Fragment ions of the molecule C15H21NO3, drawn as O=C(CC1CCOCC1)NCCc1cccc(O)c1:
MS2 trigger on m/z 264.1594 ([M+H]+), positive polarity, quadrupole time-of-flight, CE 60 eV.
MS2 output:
# tall, >30%
77.039, 91.055, 103.055
# medium, 5-30%
83.050, 93.071, 121.065
# short, <5%
79.055, 102.046
Collision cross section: 161.5
